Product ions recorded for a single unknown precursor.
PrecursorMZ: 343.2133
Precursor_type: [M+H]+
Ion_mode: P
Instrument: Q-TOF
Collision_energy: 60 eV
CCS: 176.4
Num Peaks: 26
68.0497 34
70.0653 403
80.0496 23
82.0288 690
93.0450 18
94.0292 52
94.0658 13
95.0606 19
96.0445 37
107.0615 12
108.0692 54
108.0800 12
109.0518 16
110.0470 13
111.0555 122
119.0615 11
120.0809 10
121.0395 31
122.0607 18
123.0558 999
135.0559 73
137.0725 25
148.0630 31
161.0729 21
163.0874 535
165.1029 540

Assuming [M+H]+, what neutral mass results? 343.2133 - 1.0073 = 342.2060 Da.
Mass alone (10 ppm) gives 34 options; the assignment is C19H26N4O2, error +1.3 ppm, RDBE 9.
My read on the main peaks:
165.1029 C9H13N2O+, loss of C10H14N2O
163.0874 C9H11N2O+, loss of C10H16N2O
123.0558 C6H7N2O+, loss of C13H20N2O
82.0288 C4H4NO+, loss of C15H23N3O
70.0653 C4H8N+, loss of C15H19N3O2; pyrrolinium (proline/pyrrolidine immonium)
Possible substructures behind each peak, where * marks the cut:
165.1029 *Oc1cccnc1N1CCCC1
163.0874 *Oc1cccnc1N1CCCC1
123.0558 *N(*)Cc1conc1CC
70.0653 *N1CCCC1
Assigned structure CCc1nocc1CN1CCC(Oc2cccnc2N2CCCC2)C1; molecular formula C19H26N4O2.
